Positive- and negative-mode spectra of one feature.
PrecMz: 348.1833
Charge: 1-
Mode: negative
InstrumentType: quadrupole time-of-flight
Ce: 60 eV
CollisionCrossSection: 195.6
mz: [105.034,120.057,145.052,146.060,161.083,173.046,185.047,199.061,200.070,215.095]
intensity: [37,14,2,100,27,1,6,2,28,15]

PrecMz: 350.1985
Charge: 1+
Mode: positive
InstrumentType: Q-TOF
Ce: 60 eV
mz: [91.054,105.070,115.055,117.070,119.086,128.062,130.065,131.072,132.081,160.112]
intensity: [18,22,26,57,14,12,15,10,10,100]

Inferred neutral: 349.1906 from 348.1833 as [M-H]-; 349.1912 from 350.1985 as [M+H]+
{"formula": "C20H23N5O", "fragments": "from the [M-H]- precursor, 215.095 C11H11N4O-, 200.070 C10H8N4O-, 161.083 C8H9N4-", "smiles": "Cc1nn(C)c2ncc(NC(=O)C(C)N3CCc4ccccc4C3)cc12"}
